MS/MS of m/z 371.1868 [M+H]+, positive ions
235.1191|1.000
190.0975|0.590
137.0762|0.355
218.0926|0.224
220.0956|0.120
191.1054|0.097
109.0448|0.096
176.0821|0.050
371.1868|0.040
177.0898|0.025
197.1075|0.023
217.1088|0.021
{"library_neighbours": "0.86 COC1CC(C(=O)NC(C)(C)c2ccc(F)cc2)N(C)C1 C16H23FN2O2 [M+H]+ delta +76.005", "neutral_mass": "370.1805", "formula": "C20H23FN4O2", "diagnostic_ions": "109.0448 = fluorobenzyl", "smiles": "Cc1nc2c(c(C)c1CC(=O)NC(C)(C)c1ccc(F)cc1)c(=O)[nH]n2C", "instrument": "Orbitrap ID-X", "collision_energy": "45% (normalized)"}
